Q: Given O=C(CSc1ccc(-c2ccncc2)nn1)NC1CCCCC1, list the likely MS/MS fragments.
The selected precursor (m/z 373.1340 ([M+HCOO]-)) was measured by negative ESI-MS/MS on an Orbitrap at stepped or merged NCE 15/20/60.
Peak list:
327.128;150 / 202.044;129 / 184.043;41 / 174.037;37 / 173.030;38 / 168.056;43 / 142.065;25 / 110.007;84 / 44.998;999
